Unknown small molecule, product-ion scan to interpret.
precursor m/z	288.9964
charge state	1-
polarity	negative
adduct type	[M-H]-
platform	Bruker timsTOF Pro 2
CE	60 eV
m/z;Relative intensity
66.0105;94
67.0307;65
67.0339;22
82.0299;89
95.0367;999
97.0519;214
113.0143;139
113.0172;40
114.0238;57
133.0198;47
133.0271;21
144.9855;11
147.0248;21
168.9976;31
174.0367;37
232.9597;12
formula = C9H8ClFN4O2S
smiles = n1cnc(NS(=O)(=O)c2ccc(F)cc2Cl)n1C
